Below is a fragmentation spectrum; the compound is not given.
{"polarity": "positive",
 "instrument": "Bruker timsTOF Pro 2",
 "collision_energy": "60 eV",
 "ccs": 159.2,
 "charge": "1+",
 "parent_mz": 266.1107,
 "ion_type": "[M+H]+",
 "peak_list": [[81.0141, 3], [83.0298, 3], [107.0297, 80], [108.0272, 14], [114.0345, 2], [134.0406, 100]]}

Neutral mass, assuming [M+H]+: 266.1107 - 1.0073 = 265.1034 Da.
Elemental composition C13H13F2N3O (+2.8 ppm, RDBE 8), picked from 17 formulas within 10 ppm.
Explaining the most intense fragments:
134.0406 C8H5FN+, loss of C5H9FN2O
107.0297 C7H4F+, loss of C6H10FN3O
The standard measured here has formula C13H13F2N3O and structure N#Cc1ccc(F)c(CN2CC(F)CC2C(N)=O)c1.
